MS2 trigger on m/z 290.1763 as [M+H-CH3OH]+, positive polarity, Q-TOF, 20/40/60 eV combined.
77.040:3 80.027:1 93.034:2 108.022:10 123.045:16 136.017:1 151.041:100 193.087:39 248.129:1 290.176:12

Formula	C18H27NO4
Fragments	193.087 C11H13O3+; 151.041 C8H7O3+; 123.045 C7H7O2+; 108.022 C6H4O2+; 77.040 C6H5+
Name	N-(2-cyclopropyl-2-methoxypropyl)-3-methoxy-4-(propan-2-yloxy)benzamide
Smiles	CC(C)Oc1ccc(C(=O)NCC(C)(OC)C2CC2)cc1OC
